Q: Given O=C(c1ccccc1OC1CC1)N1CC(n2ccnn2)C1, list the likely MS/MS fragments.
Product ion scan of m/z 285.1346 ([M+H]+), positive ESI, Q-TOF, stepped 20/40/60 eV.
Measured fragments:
<peaks>
77.0394 ; intensité 36.2
105.0703 ; intensité 40.2
115.0547 ; intensité 93.4
117.0705 ; intensité 41.8
133.0289 ; intensité 67.7
133.0655 ; intensité 45.1
161.0603 ; intensité 100.0
165.1142 ; intensité 67.3
</peaks>
CCS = 164.8
